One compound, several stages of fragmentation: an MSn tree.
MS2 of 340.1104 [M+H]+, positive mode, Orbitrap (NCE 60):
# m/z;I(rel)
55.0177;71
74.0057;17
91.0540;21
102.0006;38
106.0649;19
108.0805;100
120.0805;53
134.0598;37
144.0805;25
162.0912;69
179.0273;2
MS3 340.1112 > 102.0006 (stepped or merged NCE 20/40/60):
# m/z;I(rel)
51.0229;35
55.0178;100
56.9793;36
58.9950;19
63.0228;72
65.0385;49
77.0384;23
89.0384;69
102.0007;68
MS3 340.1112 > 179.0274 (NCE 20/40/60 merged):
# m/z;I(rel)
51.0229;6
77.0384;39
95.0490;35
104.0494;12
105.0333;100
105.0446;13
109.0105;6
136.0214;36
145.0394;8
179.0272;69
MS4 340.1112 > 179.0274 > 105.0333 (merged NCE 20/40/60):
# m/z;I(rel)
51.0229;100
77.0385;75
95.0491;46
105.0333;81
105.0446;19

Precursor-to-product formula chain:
C18H18N3O2S+ -(C15H14N2O)-> C3H4NOS+
C18H18N3O2S+ -(C10H11NO)-> C8H7N2OS+ -(CH2N2S)-> C7H5O+
FORMULA: C18H17N3O2S
SMILES: Cc1ccccc1NC(=O)CCSc1nnc(-c2ccccc2)o1
